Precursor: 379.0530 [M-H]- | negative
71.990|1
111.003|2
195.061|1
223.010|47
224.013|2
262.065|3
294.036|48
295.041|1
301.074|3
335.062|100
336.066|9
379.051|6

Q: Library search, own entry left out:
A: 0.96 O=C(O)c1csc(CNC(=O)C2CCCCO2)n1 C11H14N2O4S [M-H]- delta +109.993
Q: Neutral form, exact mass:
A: 380.0598
Q: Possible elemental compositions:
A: C17H17ClN2O4S (+1.4 ppm), C13H15F6O4P (-2.5 ppm), C18H18ClFN2S2 (+4.9 ppm); 191 CHNOPSFCl formulas within 10 ppm
Q: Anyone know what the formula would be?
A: C17H17ClN2O4S
Q: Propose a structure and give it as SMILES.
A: O=C(O)c1csc(CNC(=O)C2(c3cccc(Cl)c3)CCOCC2)n1
Q: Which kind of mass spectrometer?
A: Bruker timsTOF Pro 2
Q: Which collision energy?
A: 20/40/60 eV combined
Q: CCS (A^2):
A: 190.8
